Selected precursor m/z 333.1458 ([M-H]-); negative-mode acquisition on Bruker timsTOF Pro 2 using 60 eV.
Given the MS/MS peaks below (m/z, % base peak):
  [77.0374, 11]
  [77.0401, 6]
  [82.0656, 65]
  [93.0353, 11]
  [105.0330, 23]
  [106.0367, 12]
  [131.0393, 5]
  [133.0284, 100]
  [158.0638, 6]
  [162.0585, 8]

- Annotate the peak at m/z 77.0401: C6H5-
- Going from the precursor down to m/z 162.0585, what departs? C8H13NO3
- Assigned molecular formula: C17H22N2O5
- Note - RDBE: 8
- Molecular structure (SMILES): COc1ccccc1C(=O)N1CCN(C2(C(=O)O)CCOC2)CC1
